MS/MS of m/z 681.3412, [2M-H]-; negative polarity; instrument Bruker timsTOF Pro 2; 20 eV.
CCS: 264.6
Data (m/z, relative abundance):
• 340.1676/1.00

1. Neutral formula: C19H23N3O3
2. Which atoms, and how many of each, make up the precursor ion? C38H45N6O6-
3. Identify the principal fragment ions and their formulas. 340.1676 C19H22N3O3-
